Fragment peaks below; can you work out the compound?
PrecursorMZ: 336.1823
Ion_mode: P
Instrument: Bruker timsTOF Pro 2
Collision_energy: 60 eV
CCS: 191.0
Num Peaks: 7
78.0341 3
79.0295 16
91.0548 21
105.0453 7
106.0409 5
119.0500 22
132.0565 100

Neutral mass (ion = [M+H]+): 336.1823 - 1.0073 = 335.1750 Da.
Got 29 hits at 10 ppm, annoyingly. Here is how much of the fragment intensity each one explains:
C19H21N5O +1.2 ppm, 100%
C16H22FN5O2 -2.2 ppm, 100%
C17H26N3O2P -3.7 ppm, 100%
C18H26ClN3O -4.2 ppm, 100%
C13H23F2N5O3 -5.6 ppm, 100%
Parsimony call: C19H21N5O (+1.2 ppm, RDBE 12) beats C16H22FN5O2, which covers the fragments equally but needs more heteroatom kinds.
Reading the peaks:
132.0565 C7H6N3+, loss of C12H16N2O
119.0500 C8H7O+, loss of C11H15N5
105.0453 C6H5N2+, loss of C13H17N3O
91.0548 C7H7+, loss of C12H15N5O
78.0341 C5H4N+, loss of C14H18N4O
Putative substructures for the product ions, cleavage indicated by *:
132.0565 *Cc1cnc2cnccn12
119.0500 *C(=O)c1ccc(C)cc1
91.0548 *c1ccc(C)cc1
Structure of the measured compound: 1-({imidazo[1,2-a]pyrazin-3-yl}methyl)-4-(4-methylbenzoyl)piperazine, C19H21N5O, Cc1ccc(C(=O)N2CCN(Cc3cnc4cnccn34)CC2)cc1.
Closely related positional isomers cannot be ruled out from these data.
